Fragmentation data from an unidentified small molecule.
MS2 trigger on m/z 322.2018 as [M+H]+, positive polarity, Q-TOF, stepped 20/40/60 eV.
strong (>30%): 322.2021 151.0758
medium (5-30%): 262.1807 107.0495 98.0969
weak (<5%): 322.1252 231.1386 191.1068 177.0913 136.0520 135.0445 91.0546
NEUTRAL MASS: 321.1940
DIAGNOSTIC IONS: 107.0495 = hydroxybenzyl, 91.0546 = benzyl/tropylium
FORMULA: C18H27NO4
RDBE: 6
SMILES: COc1ccc(CCC2CCCCN2CCC(=O)O)cc1OC
